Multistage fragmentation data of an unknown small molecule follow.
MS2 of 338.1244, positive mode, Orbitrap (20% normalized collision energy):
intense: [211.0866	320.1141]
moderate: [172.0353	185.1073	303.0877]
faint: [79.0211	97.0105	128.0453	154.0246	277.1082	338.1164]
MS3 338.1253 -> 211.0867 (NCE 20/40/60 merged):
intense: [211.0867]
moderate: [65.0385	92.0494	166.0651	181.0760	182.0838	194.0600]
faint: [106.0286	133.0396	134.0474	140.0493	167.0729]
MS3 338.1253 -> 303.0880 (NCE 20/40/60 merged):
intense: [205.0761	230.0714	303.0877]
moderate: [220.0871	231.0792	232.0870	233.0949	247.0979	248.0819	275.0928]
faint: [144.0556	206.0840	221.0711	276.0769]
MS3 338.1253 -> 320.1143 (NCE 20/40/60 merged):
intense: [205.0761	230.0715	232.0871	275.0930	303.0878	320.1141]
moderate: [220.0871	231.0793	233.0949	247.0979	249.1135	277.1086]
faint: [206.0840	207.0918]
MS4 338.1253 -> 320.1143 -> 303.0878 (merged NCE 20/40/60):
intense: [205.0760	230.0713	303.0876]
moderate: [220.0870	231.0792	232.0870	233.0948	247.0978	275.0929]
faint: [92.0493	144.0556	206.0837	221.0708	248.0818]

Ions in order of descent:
C17H16N5O3+ -(C4H5N3O2)-> C13H11N2O+
C17H16N5O3+ -(H5NO)-> C17H11N4O2+
C17H16N5O3+ -(H2O)-> C17H14N5O2+ -(H3N)-> C17H11N4O2+
1. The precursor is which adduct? [M+H]+
2. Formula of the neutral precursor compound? C17H15N5O3
3. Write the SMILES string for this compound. c1ccc(Nc2ccccc2NC(=O)c2[nH]c(=O)[nH]c(=O)c2N)cc1
